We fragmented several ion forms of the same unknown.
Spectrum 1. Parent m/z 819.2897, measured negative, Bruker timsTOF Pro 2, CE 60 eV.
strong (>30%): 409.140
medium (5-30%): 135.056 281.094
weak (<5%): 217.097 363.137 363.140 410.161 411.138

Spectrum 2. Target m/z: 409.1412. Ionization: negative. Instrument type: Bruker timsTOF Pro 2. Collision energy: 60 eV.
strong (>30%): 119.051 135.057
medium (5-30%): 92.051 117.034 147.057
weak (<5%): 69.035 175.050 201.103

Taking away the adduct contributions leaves 410.1485 from 819.2897 as [2M-H]-; 410.1485 from 409.1412 as [M-H]-.
Q: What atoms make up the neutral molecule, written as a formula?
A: C22H22N2O6
Q: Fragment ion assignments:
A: from the [2M-H]- precursor, 409.140 C22H21N2O6-; 281.094 C16H13N2O3-; 135.056 C7H7N2O-
Q: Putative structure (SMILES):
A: c1cccc2c1CC(C(=O)Nc1cccc(C(=O)N3CCC(O)(C(=O)O)CC3)c1)O2
